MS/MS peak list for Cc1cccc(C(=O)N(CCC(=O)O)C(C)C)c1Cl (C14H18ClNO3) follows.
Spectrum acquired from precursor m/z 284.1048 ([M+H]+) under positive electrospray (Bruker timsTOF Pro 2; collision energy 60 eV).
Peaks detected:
89.039 = 274 / 90.047 = 115 / 99.000 = 214 / 125.016 = 999 / 153.011 = 190.
CCS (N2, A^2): 159.2
